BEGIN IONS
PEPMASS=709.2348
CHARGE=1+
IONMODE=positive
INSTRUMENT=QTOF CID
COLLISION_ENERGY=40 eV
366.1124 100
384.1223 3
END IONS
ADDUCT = [2M+Na]+
FORMULA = C19H18FNO4
RDBE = 11
